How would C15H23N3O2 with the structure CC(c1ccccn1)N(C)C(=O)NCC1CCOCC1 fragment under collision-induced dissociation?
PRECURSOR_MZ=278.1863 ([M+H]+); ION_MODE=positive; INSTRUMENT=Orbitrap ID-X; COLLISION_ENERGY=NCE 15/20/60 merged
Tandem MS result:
58.0650	30
80.0492	87
96.0442	40
106.0649	869
137.1070	999
163.0864	24
278.1867	29
